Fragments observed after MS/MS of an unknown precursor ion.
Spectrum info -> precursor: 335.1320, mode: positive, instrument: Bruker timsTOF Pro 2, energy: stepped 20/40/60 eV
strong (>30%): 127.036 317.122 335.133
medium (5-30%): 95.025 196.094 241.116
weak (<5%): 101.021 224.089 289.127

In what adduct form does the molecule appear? [M+H]+
Can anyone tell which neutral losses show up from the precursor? H2O (water) to 317.122
MolecularFormula: C16H16F2N4O2
Enter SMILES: O=C(NC1CCCN(Cc2ccc(F)cc2F)C1=O)c1cc[nH]n1
